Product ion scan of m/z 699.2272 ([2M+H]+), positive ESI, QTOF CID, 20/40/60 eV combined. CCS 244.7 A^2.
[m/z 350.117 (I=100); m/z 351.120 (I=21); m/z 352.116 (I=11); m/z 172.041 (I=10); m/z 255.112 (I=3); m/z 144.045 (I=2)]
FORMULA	C16H19N3O4S
FRAGMENTS	350.117 C16H20N3O4S+, 172.041 C10H6NO2+
RDBE	9
SMILES	CS(=O)(=O)NC1CCCN(C(=O)c2cc(O)nc3ccccc23)C1
